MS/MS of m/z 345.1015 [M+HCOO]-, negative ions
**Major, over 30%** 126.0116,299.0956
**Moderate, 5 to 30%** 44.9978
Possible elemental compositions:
C12H14F2N4O3 (-0.3 ppm), C17H17ClN2O (+1.2 ppm), C7H15ClF2N8O (+2.5 ppm), C9H21ClN4O3S (+3.4 ppm), C15H16N4OS (-3.9 ppm); 21 CHNOPSFCl formulas within 5 ppm
What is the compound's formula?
C17H17ClN2O
Losses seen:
CH2O2 (formic acid from the adduct) to 299.0956
What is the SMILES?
O=C(Nc1ccc(Cl)cc1)NC1CCCc2ccccc21
MS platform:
Orbitrap ID-X, MSn scans merged into one pseudo-MS2
Energy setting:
stepped or merged NCE 15/20/40/60
